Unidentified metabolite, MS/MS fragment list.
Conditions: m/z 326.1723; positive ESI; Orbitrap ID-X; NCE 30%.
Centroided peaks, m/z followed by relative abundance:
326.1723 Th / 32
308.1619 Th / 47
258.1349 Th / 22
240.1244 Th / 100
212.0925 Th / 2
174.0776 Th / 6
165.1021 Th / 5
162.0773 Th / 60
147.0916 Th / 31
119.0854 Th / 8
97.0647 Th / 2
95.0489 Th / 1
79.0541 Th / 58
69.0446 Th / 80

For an [M+H]+ ion, the uncharged species has mass 326.1723 - 1.0073 = 325.1650 Da.
Even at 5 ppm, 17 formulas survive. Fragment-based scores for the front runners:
C16H19N7O -0.3 ppm, 100%
C12H24FN3O6 +0.3 ppm, 60%
C13H28FN3OS2 -2.3 ppm, 59%
C11H19F4N7 +3.7 ppm, 58%
C13H20FN7O2 -3.8 ppm, 60%
The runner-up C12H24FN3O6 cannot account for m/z 162.0773, which C16H19N7O explains as C7H8N5+.
Note: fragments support C16H19N7O best. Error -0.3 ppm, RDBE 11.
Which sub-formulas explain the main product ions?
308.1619 C16H18N7+, loss of water (H2O)
258.1349 C13H16N5O+, loss of C3H4N2
240.1244 C13H14N5+, loss of C3H6N2O
162.0773 C7H8N5+, loss of C9H12N2O
147.0916 C9H11N2+, loss of C7H9N5O
79.0541 C6H7+, loss of C10H13N7O
69.0446 C3H5N2+, loss of C13H15N5O
Everything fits rac-(1R,2R)-2-{[4-(1H-imidazol-1-yl)pyrimidin-2-yl]amino}-4-[(1H-pyrazol-1-yl)methyl]cyclopentan-1-ol, C16H19N7O, SMILES OC1CC(Cn2cccn2)CC1Nc1nccc(-n2ccnc2)n1.
